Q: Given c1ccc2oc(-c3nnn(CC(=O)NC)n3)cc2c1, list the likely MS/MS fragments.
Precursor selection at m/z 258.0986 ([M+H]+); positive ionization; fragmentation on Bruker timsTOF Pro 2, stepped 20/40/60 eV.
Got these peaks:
strong (>30%): 72.0448 144.0452 158.0599 187.0873 215.0819 258.0989
medium (5-30%): 87.0560 89.0393 115.0621 116.0498 143.0376 173.0720
weak (<5%): 115.0427 131.0493 132.0447 171.0568
Collision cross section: 159.0
